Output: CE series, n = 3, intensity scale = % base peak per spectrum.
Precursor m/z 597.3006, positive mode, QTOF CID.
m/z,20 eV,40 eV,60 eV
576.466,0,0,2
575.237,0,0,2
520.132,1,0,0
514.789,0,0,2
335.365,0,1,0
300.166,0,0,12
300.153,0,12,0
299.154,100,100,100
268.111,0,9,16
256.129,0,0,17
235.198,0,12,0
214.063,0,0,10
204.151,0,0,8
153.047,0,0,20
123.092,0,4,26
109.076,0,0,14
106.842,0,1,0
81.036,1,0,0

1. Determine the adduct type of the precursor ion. [2M+H]+
2. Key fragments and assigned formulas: 299.154 C13H23N4O2S+, 268.111 C12H18N3O2S+, 214.063 C8H12N3O2S+, 123.092 C7H11N2+, 109.076 C6H9N2+
3. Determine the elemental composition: C13H22N4O2S
4. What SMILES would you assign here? CNCC1CCCN1S(=O)(=O)c1cn2c(n1)CCCC2
5. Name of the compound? [(1-{5H,6H,7H,8H-imidazo[1,2-a]pyridine-2-sulfonyl}pyrrolidin-2-yl)methyl](methyl)amine
